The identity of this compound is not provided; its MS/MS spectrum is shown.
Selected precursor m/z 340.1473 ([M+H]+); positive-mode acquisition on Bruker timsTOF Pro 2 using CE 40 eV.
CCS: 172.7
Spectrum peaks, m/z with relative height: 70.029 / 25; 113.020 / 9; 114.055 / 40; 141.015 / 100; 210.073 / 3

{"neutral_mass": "339.1394", "precursor_ion": "C16H20F2N3O3+", "fragments": "141.015 C7H3F2O+; 114.055 C5H8NO2+; 113.020 C6H3F2+; 70.029 C3H4NO+", "formula": "C16H19F2N3O3", "rdbe": "8", "smiles": "O=C(c1ccc(F)c(F)c1)N1CCN(C(=O)N2CCOCC2)CC1", "name": "4-[4-(3,4-difluorobenzoyl)piperazine-1-carbonyl]morpholine"}
